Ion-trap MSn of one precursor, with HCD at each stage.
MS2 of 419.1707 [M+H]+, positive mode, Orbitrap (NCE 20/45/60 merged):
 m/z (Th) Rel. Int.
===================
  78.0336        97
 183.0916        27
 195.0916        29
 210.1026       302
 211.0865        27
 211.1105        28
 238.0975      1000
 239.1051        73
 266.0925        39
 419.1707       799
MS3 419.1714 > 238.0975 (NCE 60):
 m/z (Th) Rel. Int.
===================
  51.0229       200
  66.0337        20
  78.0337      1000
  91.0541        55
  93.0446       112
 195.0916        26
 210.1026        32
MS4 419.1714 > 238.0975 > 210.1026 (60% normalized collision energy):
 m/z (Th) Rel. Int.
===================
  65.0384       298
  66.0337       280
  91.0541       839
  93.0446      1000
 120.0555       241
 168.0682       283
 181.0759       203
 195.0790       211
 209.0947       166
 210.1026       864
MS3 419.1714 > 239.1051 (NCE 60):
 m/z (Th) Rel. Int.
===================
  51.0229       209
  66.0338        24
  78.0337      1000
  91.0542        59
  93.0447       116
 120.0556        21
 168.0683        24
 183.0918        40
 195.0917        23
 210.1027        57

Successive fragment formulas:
C23H23N4O4+ -(C9H11NO3)-> C14H12N3O+ -(CO)-> C13H12N3+
C23H23N4O4+ -(C9H10NO3)-> C14H13N3O+
What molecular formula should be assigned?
C23H22N4O4
What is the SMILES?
COc1ccc(OC)c(NC(=O)Cn2c(=O)n(-c3ccc(C)cc3)c3ncccc32)c1
Which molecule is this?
N-(2,5-DIMETHOXYPHENYL)-2-[3-(4-METHYLPHENYL)-2-OXO-1H,2H,3H-IMIDAZO[4,5-B]PYRIDIN-1-YL]ACETAMIDE
